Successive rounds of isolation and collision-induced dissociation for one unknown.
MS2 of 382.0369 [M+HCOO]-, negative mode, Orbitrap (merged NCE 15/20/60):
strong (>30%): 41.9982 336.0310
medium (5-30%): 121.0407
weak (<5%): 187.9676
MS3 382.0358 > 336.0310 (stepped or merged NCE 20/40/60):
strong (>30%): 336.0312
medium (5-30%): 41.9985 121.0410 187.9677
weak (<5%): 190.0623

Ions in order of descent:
C16H14Cl2N3O4- -(CH2O2)-> C15H12Cl2N3O2-
Question: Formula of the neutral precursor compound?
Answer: C15H13Cl2N3O2
Question: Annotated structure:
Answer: O=C(NCCNC(=O)c1ccc(Cl)c(Cl)c1)c1ccncc1
